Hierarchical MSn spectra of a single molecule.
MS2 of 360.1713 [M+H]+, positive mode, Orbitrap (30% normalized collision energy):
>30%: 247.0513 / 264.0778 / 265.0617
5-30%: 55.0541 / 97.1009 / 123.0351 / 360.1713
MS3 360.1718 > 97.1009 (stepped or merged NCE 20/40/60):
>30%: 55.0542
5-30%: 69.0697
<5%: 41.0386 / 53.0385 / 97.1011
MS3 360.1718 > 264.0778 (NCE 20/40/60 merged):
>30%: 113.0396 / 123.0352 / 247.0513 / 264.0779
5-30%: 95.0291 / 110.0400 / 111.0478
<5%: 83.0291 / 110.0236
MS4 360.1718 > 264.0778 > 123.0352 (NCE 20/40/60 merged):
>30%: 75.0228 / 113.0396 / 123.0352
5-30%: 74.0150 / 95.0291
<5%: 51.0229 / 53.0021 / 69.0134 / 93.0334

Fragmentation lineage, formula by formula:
C19H23FN3O3+ -(C12H10FN3O3)-> C7H13+
C19H23FN3O3+ -(C7H12)-> C12H11FN3O3+
Formula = C19H22FN3O3
Smiles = COc1cc(=O)n(-c2ccc(F)cc2)nc1C(=O)NC1CCCCCC1
